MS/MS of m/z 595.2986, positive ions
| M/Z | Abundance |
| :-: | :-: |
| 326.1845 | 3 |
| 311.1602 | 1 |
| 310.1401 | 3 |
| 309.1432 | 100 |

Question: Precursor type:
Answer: [2M+Na]+
Question: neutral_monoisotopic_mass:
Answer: 286.1542
Question: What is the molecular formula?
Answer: C14H18N6O
Question: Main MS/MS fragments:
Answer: 309.1432 C14H18N6NaO+
Question: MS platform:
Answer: Bruker timsTOF Pro 2
Question: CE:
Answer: stepped 20/40/60 eV
Question: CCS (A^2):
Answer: 244.2
